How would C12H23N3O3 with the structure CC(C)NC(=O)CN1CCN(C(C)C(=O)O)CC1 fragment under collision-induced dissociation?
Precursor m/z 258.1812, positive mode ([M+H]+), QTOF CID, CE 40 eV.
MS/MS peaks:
98.084 999 C5H10N2+
97.076 95 C5H9N2+
125.108 90 C7H13N2+
171.113 87 C8H15N2O2+
83.061 78 C4H7N2+
84.081 67 C5H10N+
112.100 44 C6H12N2+
128.071 35 C6H10NO2+
100.076 31 C5H10NO+
127.124 31 C7H15N2+
82.066 25 C5H8N+
70.065 25 C4H8N+
CCS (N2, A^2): 163.2
